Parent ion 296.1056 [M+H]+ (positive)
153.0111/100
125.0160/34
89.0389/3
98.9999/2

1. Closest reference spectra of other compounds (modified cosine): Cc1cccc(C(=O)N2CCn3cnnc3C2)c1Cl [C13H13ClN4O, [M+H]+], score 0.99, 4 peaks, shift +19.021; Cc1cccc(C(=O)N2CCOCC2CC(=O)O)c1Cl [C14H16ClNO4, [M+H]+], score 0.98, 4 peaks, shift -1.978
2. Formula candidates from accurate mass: C12H19ClFNO4 (-1.2 ppm), C15H18ClNO3 (+2.7 ppm), C12H22ClNO3S (-8.7 ppm); 36 CHNOPSFCl formulas within 10 ppm
3. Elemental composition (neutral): C15H18ClNO3
4. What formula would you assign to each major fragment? 153.0111 C8H6ClO+; 125.0160 C7H6Cl+
5. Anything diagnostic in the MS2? 125.0160 = chlorobenzyl
6. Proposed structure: Cc1cccc(C(=O)N(CCC(=O)O)CC2CC2)c1Cl
7. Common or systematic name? 3-[1-(2-chloro-3-methylphenyl)-N-(cyclopropylmethyl)formamido]propanoic acid
8. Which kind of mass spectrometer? Bruker timsTOF Pro 2
9. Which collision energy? 40 eV
10. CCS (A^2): 163.2
